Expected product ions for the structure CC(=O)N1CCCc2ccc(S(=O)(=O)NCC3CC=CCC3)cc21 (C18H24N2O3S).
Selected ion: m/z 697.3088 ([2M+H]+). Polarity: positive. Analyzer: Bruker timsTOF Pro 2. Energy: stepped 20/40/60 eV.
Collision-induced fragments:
[95.0859]=13 C7H11+
[110.0965]=3 C7H12N+
[146.0598]=2 C9H8NO+
[174.0920]=32 C11H12NO+
[179.0825]=5
[222.0600]=2 C11H12NO2S+
[238.0535]=21 C11H12NO3S+
[255.0797]=35 C11H15N2O3S+
[267.0797]=15 C12H15N2O3S+
[349.1580]=100 C18H25N2O3S+
